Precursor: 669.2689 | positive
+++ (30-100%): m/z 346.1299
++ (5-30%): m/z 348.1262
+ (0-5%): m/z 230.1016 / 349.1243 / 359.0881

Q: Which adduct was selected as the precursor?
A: [2M+Na]+
Q: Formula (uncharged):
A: C16H22ClN3O2
Q: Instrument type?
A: Bruker timsTOF Pro 2
Q: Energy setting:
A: 40 eV
Q: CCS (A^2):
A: 243.8
